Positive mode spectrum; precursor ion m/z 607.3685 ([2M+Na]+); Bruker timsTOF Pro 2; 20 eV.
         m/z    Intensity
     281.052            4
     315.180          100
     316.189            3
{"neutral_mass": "292.1899", "formula": "C15H24N4O2", "rdbe": "6"}
